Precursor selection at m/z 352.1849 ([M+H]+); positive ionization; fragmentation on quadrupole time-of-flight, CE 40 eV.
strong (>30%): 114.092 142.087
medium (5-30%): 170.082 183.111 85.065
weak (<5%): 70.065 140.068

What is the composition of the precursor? C15H25F3N3O3+. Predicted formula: C15H24F3N3O3. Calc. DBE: 4. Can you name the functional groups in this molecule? amide, lactam, alcohol, tertiary amine, trifluoromethyl. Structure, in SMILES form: O=C(CN1CCCCC(O)C1=O)N1CCCN(CC(F)(F)F)CC1. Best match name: 3-hydroxy-1-{2-oxo-2-[4-(2,2,2-trifluoroethyl)-1,4-diazepan-1-yl]ethyl}azepan-2-one.
